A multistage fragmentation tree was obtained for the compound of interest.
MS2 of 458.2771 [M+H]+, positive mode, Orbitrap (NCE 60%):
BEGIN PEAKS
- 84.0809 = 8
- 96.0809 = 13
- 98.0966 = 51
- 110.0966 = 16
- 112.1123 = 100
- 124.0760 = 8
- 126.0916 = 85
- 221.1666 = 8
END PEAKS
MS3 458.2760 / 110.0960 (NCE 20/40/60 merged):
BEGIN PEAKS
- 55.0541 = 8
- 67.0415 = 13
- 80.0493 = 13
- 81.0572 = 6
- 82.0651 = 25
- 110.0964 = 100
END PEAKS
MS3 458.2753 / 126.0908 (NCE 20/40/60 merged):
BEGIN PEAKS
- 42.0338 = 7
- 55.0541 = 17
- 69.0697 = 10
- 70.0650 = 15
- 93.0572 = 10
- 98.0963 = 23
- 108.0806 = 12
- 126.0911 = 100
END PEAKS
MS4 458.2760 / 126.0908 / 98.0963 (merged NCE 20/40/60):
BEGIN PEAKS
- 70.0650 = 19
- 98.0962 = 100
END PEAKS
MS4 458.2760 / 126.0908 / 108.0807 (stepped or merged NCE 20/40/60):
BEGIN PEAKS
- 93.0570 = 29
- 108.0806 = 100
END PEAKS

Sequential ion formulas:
C24H36N5O4+, minus C17H24N4O4 gives C7H12N+
C24H36N5O4+, minus C17H24N4O3 gives C7H12NO+, minus CO gives C6H12N+
C24H36N5O4+, minus C17H24N4O3 gives C7H12NO+, minus H2O gives C7H10N+
Formula	C24H35N5O4
Smiles	CCN1CCCC1CNC(=O)C1CCN(Cc2nc(-c3ccc(OC)c(OC)c3)no2)CC1
